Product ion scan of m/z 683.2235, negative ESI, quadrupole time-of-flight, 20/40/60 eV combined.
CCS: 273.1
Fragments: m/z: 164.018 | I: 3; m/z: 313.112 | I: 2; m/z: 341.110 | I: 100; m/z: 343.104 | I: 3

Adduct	[2M-H]-
Formula	C17H18N4O2S
Smiles	Cc1cn2c(n1)CCC(NC(=O)c1ccc3c(c1)NC(=O)CS3)C2
